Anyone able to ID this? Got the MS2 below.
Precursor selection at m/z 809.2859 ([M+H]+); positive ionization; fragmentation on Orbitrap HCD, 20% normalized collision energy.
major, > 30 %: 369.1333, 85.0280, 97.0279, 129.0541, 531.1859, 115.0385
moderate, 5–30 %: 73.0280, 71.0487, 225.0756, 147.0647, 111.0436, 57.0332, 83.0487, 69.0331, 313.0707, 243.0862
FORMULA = C38H48O19
SMILES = COc1ccc(-c2oc3c(CC=C(C)C)c(OC4OC(CO)C(O)C(O)C4O)cc(O)c3c(=O)c2OC2OC(C)C(O)C(O)C2OC2OCC(O)C(O)C2O)cc1
NAME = Epimedin B
MAIN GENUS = Epimedium
